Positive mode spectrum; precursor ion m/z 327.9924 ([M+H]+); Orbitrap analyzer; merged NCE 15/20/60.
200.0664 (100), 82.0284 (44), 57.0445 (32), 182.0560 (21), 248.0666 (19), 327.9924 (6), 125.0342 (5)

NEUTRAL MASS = 326.9855
FORMULA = C11H10BrN3O4
NEUTRAL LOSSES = BrH (hydrogen bromide) to 248.0666
SMILES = Cn1c(NC(=O)c2ccc(Br)o2)cc(=O)n(C)c1=O
